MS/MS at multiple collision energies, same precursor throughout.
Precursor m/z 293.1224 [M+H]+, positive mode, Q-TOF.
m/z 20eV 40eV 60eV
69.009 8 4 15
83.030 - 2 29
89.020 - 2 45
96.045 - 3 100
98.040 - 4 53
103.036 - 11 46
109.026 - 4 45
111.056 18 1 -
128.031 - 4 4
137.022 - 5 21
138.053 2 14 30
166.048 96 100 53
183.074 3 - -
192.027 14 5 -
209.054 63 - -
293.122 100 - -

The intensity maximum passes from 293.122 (C11H16F3N4O2+) at low energy to 96.045 (C5H6NO+) at high energy.
1. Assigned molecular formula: C11H15F3N4O2
2. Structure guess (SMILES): C(C)(C)c1noc(N2CC(C(N)=O)C(C(F)(F)F)C2)n1
3. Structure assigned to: rac-(3R,4R)-1-[3-(propan-2-yl)-1,2,4-oxadiazol-5-yl]-4-(trifluoromethyl)pyrrolidine-3-carboxamide
